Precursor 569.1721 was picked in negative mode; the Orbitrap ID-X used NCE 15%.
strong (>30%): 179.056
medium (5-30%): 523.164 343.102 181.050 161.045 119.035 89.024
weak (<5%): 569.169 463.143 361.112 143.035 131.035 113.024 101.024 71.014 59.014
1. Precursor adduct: [M+HCOO]-
2. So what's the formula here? C21H32O15
3. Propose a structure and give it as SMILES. OCC1=CC(O)C2(OC3OC(CO)C(O)C(O)C3O)C=COC(OC3OC(CO)C(O)C(O)C3O)C12
4. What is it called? Melittoside
